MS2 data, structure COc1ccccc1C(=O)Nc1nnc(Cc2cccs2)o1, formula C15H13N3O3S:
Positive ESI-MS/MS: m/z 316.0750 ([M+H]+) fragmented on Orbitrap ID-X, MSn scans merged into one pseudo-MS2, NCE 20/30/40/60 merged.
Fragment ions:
   mass/charge         height
-----------------------------
       51.0229            171
       53.0385             30
       63.0229             95
       64.0307             80
       77.0385            423
       79.0541             44
       92.0256            316
       95.0491            211
      105.0335             25
      105.0446             63
      135.0439            999
      316.0750             26
